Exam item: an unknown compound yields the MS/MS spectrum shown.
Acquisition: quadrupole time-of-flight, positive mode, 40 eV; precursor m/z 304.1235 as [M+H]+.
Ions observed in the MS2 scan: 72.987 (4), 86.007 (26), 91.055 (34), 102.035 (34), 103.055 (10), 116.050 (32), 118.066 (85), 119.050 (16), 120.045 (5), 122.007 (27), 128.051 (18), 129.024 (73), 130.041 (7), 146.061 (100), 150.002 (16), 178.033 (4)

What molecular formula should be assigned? C14H17N5OS. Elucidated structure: CC(C)Cn1nnnc1SCCOc1cccc(C#N)c1. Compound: 3-(2-{[1-(2-methylpropyl)-1H-1,2,3,4-tetrazol-5-yl]sulfanyl}ethoxy)benzonitrile.
